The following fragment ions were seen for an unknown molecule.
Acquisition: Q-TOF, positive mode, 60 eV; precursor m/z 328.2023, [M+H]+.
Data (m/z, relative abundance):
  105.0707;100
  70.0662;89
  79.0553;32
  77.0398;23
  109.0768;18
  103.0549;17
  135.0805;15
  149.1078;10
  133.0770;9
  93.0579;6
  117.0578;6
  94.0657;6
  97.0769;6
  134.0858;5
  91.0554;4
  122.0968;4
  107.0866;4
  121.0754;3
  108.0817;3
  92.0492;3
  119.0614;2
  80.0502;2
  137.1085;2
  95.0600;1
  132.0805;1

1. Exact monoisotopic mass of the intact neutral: 327.1947
2. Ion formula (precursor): C19H26N3O2+
3. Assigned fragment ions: 149.1078 C9H13N2+; 135.0805 C9H11O+; 109.0768 C6H9N2+; 105.0707 C8H9+; 103.0549 C8H7+; 79.0553 C6H7+; 77.0398 C6H5+; 70.0662 C4H8N+
4. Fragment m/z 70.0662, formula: C4H8N+
5. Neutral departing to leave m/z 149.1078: C10H13NO2
6. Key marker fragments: 77.0398 = phenyl, 70.0662 = pyrrolinium (proline/pyrrolidine immonium)
7. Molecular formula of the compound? C19H25N3O2
8. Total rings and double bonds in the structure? 9
9. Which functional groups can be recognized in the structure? amide, methoxy, benzene ring, pyrrolidine, pyrazole
10. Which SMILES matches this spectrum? COc1ccc(C)cc1CC(=O)N1CCCC1c1c(C)n[nH]c1C
